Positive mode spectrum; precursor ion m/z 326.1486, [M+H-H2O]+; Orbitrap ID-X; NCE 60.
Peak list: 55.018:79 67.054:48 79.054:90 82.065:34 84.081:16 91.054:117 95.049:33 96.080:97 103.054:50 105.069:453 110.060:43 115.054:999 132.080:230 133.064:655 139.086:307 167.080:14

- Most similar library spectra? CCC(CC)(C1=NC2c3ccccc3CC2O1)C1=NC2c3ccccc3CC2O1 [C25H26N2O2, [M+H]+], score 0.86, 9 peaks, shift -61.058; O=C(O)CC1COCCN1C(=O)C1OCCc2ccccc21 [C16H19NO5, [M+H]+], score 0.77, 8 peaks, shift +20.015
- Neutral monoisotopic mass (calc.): 343.1532
- Candidate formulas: C19H22FN3S (+0.1 ppm), C18H24ClF2NO (+1.3 ppm), C10H25N5O6S (-1.9 ppm), C18H21N3O4 (-3.8 ppm), C10H22FN5O7 (+4.6 ppm); 25 CHNOPSFCl formulas within 5 ppm
- Molecular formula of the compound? C18H21N3O4
- Fragment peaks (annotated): 139.086 C7H11N2O+, 133.064 C9H9O+, 132.080 C9H10N+, 115.054 C9H7+, 105.069 C8H9+
- What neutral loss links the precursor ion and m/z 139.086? C11H9NO2
- Inferred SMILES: C1(O)Cc2ccccc2C1NC(=O)CN1C(=O)NC2(CCCC2)C1=O
